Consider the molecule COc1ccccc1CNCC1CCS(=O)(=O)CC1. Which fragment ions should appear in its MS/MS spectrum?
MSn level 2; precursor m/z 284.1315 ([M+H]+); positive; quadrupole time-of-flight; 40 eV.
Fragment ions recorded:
91.055 100%, 93.071 8%, 121.065 43%
